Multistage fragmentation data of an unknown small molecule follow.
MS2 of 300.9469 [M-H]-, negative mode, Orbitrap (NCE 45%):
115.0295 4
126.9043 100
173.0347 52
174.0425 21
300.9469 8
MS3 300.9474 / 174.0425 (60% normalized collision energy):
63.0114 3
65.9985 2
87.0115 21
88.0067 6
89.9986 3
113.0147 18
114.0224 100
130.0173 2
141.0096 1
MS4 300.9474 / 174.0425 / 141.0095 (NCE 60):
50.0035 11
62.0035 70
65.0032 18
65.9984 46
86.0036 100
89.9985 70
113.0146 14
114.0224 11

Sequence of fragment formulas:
C9H6IN2O2-, minus I gives C9H6N2O2-, minus CH5O gives C8HN2O-
Assigned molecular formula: C9H7IN2O2
SMILES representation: COC(=O)c1ccc2n[nH]c(I)c2c1
